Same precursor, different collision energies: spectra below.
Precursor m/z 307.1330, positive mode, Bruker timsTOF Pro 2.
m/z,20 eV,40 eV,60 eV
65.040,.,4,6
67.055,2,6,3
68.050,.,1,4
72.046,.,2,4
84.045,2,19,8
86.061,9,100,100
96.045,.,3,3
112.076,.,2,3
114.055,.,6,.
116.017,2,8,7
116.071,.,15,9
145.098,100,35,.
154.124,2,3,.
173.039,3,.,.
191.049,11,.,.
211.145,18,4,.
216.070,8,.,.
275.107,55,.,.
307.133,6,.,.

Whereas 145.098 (C6H13N2O2+) is the most intense fragment under gentle conditions, 86.061 (C4H8NO+) prevails under harsh ones.
Question: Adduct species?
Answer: [M+H]+
Question: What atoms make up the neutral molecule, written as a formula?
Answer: C12H22N2O5S
Question: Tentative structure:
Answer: CNC(=O)C1CN(S(=O)(=O)C2(COC)CC2C)CCO1
Question: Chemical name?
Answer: rac-4-{[(1R,2R)-1-(methoxymethyl)-2-methylcyclopropyl]sulfonyl}-N-methylmorpholine-2-carboxamide
